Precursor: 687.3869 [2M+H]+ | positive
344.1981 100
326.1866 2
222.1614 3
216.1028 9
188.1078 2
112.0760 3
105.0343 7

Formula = C19H25N3O3
Fragments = 344.1981 C19H26N3O3+; 216.1028 C13H14NO2+; 105.0343 C7H5O+
Diagnostic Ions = 105.0343 = benzoyl
Rdbe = 9
Smiles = CN1CC(NC(=O)C2CCCN(C(=O)c3ccccc3)C2)CCC1=O
Instrument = Bruker timsTOF Pro 2
Collision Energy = stepped 20/40/60 eV
Ccs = 247.0
